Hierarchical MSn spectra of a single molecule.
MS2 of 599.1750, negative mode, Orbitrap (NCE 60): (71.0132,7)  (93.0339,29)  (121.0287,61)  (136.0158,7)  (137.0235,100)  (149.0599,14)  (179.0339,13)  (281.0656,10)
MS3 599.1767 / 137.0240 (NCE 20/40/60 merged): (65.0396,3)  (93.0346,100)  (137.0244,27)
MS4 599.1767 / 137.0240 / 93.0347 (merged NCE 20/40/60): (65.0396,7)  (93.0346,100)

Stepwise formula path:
C30H31O13-, minus C23H26O10 gives C7H5O3-, minus CO2 gives C6H5O-
Adduct: [M-H]-. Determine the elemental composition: C30H32O13. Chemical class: Prenol lipids. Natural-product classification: Terpenoids / Monoterpenoids / Pinane monoterpenoids. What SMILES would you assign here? CC12CC3(O)OC(O1)C1(COC(=O)c4ccccc4)C3CC21OC1OC(COC(=O)c2ccc(O)cc2)C(O)C(O)C1O. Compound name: mudanpioside C. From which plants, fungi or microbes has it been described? Paeonia suffruticosa, Paeonia lactiflora.
